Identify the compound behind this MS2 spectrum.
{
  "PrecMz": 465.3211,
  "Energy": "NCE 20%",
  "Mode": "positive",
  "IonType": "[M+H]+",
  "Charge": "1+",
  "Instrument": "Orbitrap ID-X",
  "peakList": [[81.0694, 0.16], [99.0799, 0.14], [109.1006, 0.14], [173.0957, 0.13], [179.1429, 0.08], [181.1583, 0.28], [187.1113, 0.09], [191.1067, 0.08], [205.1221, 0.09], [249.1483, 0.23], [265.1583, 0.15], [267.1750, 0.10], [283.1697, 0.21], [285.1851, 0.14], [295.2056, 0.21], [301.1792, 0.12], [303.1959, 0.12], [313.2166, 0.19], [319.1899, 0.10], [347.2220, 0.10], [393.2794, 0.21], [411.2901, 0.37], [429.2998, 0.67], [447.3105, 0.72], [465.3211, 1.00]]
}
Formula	C27H44O6
Smiles	CC(C)CCC(O)C(C)(O)C1CCC2(O)C3=CC(=O)C4CC(O)C(O)CC4(C)C3CCC12C
Name	Ponasterone A
